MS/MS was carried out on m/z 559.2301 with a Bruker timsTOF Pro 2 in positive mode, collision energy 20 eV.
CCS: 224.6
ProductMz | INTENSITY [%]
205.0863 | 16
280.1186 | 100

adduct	[2M+H]+
formula	C14H17NO5
fragments	280.1186 C14H18NO5+, 205.0863 C12H13O3+
smiles	O=C(O)CNC(=O)c1cccc(OCC2CCCO2)c1
